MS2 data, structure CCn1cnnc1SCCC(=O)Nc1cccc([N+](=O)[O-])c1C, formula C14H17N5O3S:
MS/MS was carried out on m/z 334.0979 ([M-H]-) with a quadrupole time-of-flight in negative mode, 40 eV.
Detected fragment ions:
above 30% of base peak:
96.057	128.029
5-30%:
99.998
below 5%:
98.990
